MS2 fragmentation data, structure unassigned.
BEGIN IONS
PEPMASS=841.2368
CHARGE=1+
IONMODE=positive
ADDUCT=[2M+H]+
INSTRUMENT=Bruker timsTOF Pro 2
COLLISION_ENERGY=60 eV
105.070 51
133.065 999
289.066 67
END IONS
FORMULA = C20H21FN2O5S
GROUPS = amide; sulfonamide; benzene ring; morpholine; aryl fluoride
SMILES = O=C(NC1CCOc2ccccc21)c1ccc(F)c(S(=O)(=O)N2CCOCC2)c1
